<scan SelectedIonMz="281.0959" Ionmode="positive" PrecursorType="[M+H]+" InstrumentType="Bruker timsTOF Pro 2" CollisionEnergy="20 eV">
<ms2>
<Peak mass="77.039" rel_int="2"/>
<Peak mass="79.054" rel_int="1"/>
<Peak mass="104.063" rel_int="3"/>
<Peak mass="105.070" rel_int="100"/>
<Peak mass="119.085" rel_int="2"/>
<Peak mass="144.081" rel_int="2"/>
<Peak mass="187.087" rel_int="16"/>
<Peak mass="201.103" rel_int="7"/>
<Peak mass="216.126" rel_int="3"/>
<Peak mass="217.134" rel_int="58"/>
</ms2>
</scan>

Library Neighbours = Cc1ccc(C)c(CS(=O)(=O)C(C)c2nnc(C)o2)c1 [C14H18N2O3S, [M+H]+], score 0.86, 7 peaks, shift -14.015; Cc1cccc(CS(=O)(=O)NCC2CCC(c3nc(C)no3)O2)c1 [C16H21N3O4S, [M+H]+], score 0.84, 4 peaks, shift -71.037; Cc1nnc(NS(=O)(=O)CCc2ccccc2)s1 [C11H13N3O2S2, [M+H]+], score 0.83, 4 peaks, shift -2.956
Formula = C13H16N2O3S
Fragments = 105.070 C8H9+, 104.063 C8H8+
Groups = sulfone, benzene ring
Smiles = n1nc(CS(=O)(=O)Cc2ccccc2C)oc1CC
